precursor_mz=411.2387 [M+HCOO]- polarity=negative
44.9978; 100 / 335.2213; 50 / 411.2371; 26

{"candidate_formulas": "C21H34O5 (-0.3 ppm), C14H34N6O3S (-2.2 ppm), C22H38S2 (-2.7 ppm), C18H35FO6 (-3.5 ppm); 14 CHNOPSFCl formulas within 5 ppm", "formula": "C21H34O5", "rdbe": "5", "class": "Steroids and steroid derivatives / Hydroxysteroids", "name": "Allotetrahydrocortisol", "smiles": "CC12CCC(O)CC1CCC1C2C(O)CC2(C)C1CCC2(O)C(=O)CO", "instrument": "Orbitrap ID-X", "collision_energy": "NCE 20%"}
